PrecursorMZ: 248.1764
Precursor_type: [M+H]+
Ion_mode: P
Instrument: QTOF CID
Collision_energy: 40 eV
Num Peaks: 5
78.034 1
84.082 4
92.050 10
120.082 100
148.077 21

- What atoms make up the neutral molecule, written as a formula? C14H21N3O
- Give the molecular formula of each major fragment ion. 148.077 C9H10NO+; 120.082 C8H10N+; 92.050 C6H6N+
- Notes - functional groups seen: amide, primary amine, pyridine, piperidine
- Report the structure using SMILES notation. NC1CCCN(C(=O)CCCc2ccccn2)C1
